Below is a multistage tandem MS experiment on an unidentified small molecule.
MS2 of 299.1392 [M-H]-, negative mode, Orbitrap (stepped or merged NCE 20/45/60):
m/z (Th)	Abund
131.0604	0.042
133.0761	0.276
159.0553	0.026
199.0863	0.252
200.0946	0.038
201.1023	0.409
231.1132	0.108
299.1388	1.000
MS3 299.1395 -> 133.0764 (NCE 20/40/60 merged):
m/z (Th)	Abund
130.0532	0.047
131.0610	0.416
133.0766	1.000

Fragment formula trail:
C17H19N2O3- -(C9H10O3)-> C8H9N2-
Formula	C17H20N2O3
Smiles	O=C(Nc1ccc2c(c1)N(C(=O)C1CCCO1)CC2)C1CC1
